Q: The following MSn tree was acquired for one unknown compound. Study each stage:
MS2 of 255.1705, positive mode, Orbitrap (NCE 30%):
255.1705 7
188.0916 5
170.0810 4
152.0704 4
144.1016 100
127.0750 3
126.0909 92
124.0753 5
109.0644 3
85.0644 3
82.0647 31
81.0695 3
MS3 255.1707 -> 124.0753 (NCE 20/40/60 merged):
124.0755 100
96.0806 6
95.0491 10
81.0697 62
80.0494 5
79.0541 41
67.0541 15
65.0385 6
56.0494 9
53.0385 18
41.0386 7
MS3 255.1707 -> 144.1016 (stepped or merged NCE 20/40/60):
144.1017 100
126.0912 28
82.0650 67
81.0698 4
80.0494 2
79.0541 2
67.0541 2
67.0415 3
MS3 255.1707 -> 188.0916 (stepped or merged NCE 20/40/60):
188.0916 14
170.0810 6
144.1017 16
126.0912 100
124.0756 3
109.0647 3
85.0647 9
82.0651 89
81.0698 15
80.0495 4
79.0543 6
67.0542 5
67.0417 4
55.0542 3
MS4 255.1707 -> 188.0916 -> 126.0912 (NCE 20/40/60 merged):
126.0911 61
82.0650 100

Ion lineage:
C13H23N2O3+ -(C6H13NO2)-> C7H10NO+
C13H23N2O3+ -(C6H9NO)-> C7H14NO2+
1. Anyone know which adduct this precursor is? [M+H]+
2. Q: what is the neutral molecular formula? C13H22N2O3
3. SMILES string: O=C(O)CCC1CCN(C(=O)NC2CCCC2)C1
